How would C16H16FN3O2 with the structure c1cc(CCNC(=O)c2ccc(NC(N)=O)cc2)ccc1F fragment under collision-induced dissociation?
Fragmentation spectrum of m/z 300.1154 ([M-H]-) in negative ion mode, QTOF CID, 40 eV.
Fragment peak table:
over 30%: 92.0513	135.0570
5 to 30%: 117.0468	147.0560 [C8H7N2O-]	257.1101 [C15H14FN2O-]
up to 5%: 119.0373 [C7H5NO-]	212.0882 [C14H11FN-]
CCS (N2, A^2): 178.5
